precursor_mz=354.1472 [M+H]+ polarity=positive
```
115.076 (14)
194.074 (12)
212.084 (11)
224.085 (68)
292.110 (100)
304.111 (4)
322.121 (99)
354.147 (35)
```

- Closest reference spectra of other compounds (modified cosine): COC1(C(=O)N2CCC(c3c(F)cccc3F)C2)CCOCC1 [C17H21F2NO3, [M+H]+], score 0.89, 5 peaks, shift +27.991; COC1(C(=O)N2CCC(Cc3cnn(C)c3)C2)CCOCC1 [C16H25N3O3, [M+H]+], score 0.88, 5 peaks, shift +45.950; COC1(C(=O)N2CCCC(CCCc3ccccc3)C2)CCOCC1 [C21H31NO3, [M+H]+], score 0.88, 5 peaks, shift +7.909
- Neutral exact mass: 353.1394
- Possible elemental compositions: C11H24ClN7O2S (-0.4 ppm), C18H24ClNO4 (+1.5 ppm), C16H23N3O4S (-2.8 ppm); 63 CHNOPSFCl formulas within 10 ppm
- MolecularFormula: C18H24ClNO4
- Any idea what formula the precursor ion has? C18H25ClNO4+
- Main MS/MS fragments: 322.121 C17H21ClNO3+; 292.110 C16H19ClNO2+; 224.085 C12H15ClNO+
- Determine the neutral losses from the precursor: CH4O (methanol) to 322.121
- List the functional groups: amide; alcohol; methoxy; benzene ring; pyrrolidine; aryl chloride
- What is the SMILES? COC1(C(=O)N2CCC(O)(Cc3cccc(Cl)c3)C2)CCOCC1
- Instrument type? Bruker timsTOF Pro 2
- Energy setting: 20 eV
- CCS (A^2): 181.8
